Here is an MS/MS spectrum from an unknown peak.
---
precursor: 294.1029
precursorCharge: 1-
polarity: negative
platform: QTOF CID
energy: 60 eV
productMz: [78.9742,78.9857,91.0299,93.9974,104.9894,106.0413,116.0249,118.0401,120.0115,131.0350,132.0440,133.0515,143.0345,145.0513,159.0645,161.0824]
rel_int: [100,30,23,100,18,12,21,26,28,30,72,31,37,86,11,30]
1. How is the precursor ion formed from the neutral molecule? [M-H]-
2. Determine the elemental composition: C12H17N5O2S
3. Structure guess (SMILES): CS(=O)(=O)NC1CCN(c2ncnc3[nH]ccc23)CC1
